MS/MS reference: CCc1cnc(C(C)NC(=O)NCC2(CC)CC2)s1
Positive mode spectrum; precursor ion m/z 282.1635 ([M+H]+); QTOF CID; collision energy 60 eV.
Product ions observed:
70.995 Th / 11;
72.003 Th / 9;
85.011 Th / 15;
87.026 Th / 25;
124.022 Th / 7 = C6H6NS+;
125.030 Th / 100 = C6H7NS+;
140.053 Th / 67 = C7H10NS+
Collision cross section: 170.2
